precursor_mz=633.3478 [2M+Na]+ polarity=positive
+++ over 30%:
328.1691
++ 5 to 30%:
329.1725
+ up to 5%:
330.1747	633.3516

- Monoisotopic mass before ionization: 305.1791
- What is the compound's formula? C18H24FNO2
- Instrument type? Bruker timsTOF Pro 2
- CE: 20 eV
- CCS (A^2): 249.6
